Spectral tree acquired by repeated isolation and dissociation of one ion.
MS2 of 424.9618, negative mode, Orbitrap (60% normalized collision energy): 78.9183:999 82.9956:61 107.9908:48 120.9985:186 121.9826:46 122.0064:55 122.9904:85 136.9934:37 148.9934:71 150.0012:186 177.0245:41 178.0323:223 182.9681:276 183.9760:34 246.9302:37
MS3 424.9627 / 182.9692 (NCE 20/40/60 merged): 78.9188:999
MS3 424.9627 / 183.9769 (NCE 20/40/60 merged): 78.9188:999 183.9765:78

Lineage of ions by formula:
C16H14BrN2O3S2-, minus C10H11BrO2 gives C6H3N2OS2-
C16H14BrN2O3S2-, minus C9H7NO3S2 gives C7H7BrN-
Q: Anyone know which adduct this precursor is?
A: [M-H]-
Q: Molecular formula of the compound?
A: C16H15BrN2O3S2
Q: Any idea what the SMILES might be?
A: CCc1cc(-c2csc(S(=O)(=O)Nc3ccc(C)cc3Br)c2)on1
